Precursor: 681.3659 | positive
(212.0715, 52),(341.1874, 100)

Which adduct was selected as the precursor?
[2M+H]+
What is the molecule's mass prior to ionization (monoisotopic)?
340.1787
Determine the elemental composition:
C20H24N2O3
What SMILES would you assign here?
c1ccncc1COc1cccc(C(=O)N2CCC(CO)CC2C)c1
Instrument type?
Bruker timsTOF Pro 2
CE:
20/40/60 eV combined
Collision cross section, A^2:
250.1
